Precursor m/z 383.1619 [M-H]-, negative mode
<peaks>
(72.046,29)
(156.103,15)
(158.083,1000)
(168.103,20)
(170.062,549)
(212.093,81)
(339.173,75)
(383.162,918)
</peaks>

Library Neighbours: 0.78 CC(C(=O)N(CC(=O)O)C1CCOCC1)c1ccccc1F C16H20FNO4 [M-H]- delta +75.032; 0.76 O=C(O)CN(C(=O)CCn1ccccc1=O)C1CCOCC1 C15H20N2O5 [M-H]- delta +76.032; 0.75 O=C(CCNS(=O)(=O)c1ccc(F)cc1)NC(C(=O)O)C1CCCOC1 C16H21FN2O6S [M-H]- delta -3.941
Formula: C21H24N2O5
Rdbe: 11
Groups: carboxylic acid, amide, benzene ring
Smiles: O=C(O)CN(C(=O)CCNC(=O)c1ccc2ccccc2c1)C1CCOCC1
Name: 2-{3-[(naphthalen-2-yl)formamido]-N-(oxan-4-yl)propanamido}acetic acid
Instrument: Bruker timsTOF Pro 2
Collision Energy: 20/40/60 eV combined
Ccs: 195.8
